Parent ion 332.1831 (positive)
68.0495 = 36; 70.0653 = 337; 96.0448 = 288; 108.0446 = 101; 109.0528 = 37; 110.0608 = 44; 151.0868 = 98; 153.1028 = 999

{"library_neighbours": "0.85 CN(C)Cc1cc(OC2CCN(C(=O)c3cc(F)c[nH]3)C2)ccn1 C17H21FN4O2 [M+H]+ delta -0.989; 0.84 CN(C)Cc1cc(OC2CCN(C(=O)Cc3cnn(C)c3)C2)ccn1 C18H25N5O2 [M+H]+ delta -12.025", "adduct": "[M+H]+", "formula": "C15H21N7O2", "fragments": "153.1028 C8H13N2O+, 96.0448 C5H6NO+, 70.0653 C4H8N+", "smiles": "CN(C)Cc1cc(OC2CCN(C(=O)Cn3cnnn3)C2)ccn1", "instrument": "Bruker timsTOF Pro 2", "collision_energy": "40 eV", "ccs": "168.2"}
